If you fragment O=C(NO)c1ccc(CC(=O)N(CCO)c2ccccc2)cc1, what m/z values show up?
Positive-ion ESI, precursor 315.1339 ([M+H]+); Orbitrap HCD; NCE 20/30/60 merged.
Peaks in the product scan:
138.091	100	C8H12NO+
120.081	54	C8H10N+
132.044	37	C8H6NO+
150.055	31	C8H8NO2+
118.041	30	C8H6O+
118.065	10	C8H8N+
222.076	7	C11H12NO4+
